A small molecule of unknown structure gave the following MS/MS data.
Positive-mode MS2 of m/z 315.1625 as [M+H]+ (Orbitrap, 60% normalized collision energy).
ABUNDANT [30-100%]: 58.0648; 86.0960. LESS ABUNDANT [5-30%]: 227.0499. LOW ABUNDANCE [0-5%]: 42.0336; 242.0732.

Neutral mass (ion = [M+H]+): 315.1625 - 1.0073 = 314.1552 Da.
16 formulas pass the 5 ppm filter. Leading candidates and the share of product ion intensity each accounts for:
C14H20F2N4O2 -0.7 ppm, 94%
C19H23ClN2 +0.8 ppm, 100%
C9H26N6O2S2 -2.0 ppm, 100%
C11H27ClN4O2S +2.9 ppm, 100%
C10H27N4O3PS +3.4 ppm, 100%
Rather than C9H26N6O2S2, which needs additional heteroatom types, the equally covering C19H23ClN2 is selected (+0.8 ppm, RDBE 9).
Product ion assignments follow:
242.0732 C15H13ClN+, loss of C4H11N
227.0499 C14H10ClN+, loss of C5H14N
86.0960 C5H12N+, loss of C14H12ClN
58.0648 C3H8N+, loss of C16H16ClN; dimethyliminium
Substructure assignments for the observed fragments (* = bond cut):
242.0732 *CN1c2ccccc2CCc2ccc(Cl)cc21
227.0499 *N1c2ccccc2CCc2ccc(Cl)cc21
86.0960 *CCCN(C)C
58.0648 *CN(C)C
Final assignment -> clomipramine, C19H23ClN2, CN(C)CCCN1c2ccccc2CCc2ccc(Cl)cc21
How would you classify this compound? Organoheterocyclic compounds > Benzazepines > Dibenzazepines
